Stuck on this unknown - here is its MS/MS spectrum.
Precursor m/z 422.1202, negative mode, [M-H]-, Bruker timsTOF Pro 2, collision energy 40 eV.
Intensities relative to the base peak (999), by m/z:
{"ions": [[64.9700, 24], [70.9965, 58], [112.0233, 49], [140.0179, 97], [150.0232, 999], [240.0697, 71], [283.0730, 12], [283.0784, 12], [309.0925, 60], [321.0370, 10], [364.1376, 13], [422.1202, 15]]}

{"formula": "C19H25N3O4S2", "smiles": "Cc1nc(C)c(C(C)NC(=O)c2cc(S(=O)(=O)N3CCOCC3)ccc2C)s1"}
